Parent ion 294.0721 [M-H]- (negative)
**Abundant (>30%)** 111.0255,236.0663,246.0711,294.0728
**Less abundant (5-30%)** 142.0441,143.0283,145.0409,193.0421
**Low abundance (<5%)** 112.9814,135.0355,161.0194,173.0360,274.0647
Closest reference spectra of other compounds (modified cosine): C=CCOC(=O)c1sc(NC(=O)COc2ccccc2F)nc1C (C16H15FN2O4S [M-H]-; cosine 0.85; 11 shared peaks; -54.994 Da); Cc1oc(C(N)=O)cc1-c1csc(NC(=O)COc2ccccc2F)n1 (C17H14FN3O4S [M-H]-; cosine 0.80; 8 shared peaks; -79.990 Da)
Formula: C13H14FN3O2S
Formula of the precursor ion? C13H13FN3O2S-
Structural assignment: CC(C)c1nnc(NC(=O)COc2ccccc2F)s1
Instrument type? Bruker timsTOF Pro 2
CE: 20 eV
Collision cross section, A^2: 170.9
